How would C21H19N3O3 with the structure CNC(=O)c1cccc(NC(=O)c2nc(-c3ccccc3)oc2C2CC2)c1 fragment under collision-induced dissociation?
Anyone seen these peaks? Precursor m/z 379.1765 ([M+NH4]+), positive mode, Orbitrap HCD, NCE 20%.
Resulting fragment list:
strong (>30%): 230.0813
medium (5-30%): 362.1500 [C21H20N3O3+] 331.1084 [C20H15N2O3+] 133.0756 [C8H9N2+] 120.0440 [C7H6NO+] 225.1021
weak (<5%): 73.0645 212.0712 [C13H10NO2+]
